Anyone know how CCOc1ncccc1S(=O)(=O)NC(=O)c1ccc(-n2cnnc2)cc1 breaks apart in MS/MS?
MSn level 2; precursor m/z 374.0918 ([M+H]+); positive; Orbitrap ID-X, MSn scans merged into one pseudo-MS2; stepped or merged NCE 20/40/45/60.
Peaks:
	(43.0291,5)
	(65.0385,10)
	(75.0228,3) = C6H3+
	(89.0385,4) = C7H5+
	(90.0337,3) = C6H4N+
	(96.0441,3) = C5H6NO+
	(102.0338,4) = C7H4N+
	(103.0177,3) = C7H3O+
	(116.0493,7)
	(120.0443,7) = C7H6NO+
	(124.0755,6) = C7H10NO+
	(129.0445,8) = C8H5N2+
	(130.0398,9)
	(145.0394,4)
	(145.0631,6) = C8H7N3+
	(171.0663,100) = C9H7N4+
	(172.0505,4) = C9H6N3O+
	(189.0769,14) = C9H9N4O+
	(190.0609,33)
	(374.0917,34) = C16H16N5O4S+
